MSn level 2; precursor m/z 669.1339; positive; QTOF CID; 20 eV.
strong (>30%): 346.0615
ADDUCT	[2M+Na]+
NEUTRAL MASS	323.0718
FORMULA	C14H11F2N3O4
